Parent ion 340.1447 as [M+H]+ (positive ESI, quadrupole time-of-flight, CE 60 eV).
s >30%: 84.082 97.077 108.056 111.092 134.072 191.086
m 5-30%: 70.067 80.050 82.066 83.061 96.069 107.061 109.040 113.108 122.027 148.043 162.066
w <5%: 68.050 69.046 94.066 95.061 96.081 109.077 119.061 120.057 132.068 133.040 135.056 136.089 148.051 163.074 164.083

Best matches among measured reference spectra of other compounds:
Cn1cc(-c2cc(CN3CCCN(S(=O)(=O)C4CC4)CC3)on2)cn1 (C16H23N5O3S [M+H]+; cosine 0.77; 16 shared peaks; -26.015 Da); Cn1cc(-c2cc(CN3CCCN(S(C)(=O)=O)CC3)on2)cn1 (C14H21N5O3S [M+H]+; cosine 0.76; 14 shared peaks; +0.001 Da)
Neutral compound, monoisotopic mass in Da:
339.1365
Deduce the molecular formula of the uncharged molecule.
C14H21N5O3S
Which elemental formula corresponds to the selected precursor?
C14H22N5O3S+
MS2 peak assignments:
191.086 C7H15N2O2S+; 134.072 C7H8N3+; 111.092 C6H11N2+; 109.040 C5H5N2O+; 108.056 C5H6N3+; 97.077 C5H9N2+; 84.082 C5H10N+; 70.067 C4H8N+
Going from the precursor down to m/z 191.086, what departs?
C7H7N3O
Molecular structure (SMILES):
CC1CN(Cc2cc(-c3cnn(C)c3)no2)CCN1S(C)(=O)=O
